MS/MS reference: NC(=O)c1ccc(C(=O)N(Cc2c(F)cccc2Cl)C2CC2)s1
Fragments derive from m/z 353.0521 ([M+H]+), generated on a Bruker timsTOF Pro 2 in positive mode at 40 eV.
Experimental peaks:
Low abundance [≤ 5 %]:
176.081
Less abundant [5–30 %]:
148.051
Abundant [> 30 %]:
110.990 [C5H3OS+], 143.006 [C7H5ClF+], 153.996 [C6H4NO2S+]
CCS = 174.3
